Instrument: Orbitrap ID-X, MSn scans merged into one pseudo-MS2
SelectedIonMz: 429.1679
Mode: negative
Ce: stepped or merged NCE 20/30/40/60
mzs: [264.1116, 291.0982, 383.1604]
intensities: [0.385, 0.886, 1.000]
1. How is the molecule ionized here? [M+HCOO]-
2. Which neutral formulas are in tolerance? C14H21F5N6O (0.0 ppm), C22H20N6O (-0.4 ppm), C18H31ClF2O2S (-1.1 ppm), C13H26ClFN6O4 (+2.3 ppm); 46 CHNOPSFCl formulas within 5 ppm
3. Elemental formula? C22H20N6O
4. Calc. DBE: 16
5. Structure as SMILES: Cc1nc(Nc2ccc(NC(=O)Cc3ccccc3)cc2)cc(-n2ccnc2)n1
